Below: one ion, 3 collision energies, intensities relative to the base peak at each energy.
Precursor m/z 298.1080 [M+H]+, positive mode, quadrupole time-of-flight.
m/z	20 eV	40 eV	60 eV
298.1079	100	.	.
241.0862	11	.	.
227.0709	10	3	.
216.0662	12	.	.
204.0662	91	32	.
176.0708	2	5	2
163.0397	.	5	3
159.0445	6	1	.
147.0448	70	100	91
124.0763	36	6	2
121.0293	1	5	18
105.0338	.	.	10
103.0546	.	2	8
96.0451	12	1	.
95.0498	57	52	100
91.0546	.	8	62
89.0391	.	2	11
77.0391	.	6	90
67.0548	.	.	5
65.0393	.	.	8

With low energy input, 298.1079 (C17H16NO4+) is the prominent product ion; with high energy input, 95.0498 (C6H7O+) is.
Peak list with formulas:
216.0662 C12H10NO3+, 204.0662 C11H10NO3+, 147.0448 C9H7O2+, 124.0763 C7H10NO+, 121.0293 C7H5O2+, 105.0338 C7H5O+, 95.0498 C6H7O+, 77.0391 C6H5+
Chemical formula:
C17H15NO4
SMILES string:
Cc1ccc(CN(C)C(=O)c2cc(=O)c3ccccc3o2)o1
Which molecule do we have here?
N-methyl-N-[(5-methylfuran-2-yl)methyl]-4-oxo-4H-chromene-2-carboxamide
